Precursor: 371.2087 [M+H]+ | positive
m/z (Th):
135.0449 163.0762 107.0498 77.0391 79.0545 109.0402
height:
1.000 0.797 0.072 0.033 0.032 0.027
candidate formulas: C17H27FN4O4 (-0.6 ppm), C20H26N4O3 (+2.5 ppm), C16H31FO8 (+3.0 ppm), C10H30N10OS2 (-8.4 ppm); 55 CHNOPSFCl formulas within 10 ppm
formula: C20H26N4O3
fragments: 163.0762 C10H11O2+; 135.0449 C8H7O2+; 107.0498 C7H7O+
smiles: CCOc1ccc(C(=O)N2CCC(NC(=O)c3cnn(C)c3)CC2)cc1C
instrument: Bruker timsTOF Pro 2
collision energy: 40 eV
ccs: 200.7
